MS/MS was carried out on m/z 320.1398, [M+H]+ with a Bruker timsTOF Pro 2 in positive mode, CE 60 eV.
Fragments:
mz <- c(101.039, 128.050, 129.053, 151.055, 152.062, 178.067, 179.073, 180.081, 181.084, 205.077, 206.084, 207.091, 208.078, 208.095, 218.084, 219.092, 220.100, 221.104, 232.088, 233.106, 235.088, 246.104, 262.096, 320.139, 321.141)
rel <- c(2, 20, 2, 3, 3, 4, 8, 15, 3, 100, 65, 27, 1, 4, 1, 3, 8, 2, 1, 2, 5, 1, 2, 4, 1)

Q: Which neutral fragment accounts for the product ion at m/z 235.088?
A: C4H7NO
Q: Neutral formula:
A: C19H17N3O2
Q: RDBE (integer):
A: 13
Q: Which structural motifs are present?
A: amide; benzene ring; pyridine; morpholine
Q: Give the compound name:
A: 4-(morpholine-4-carbonyl)-2-(pyridin-3-yl)quinoline
Q: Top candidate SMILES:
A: n1cccc(-c2cc(C(=O)N3CCOCC3)c3ccccc3n2)c1
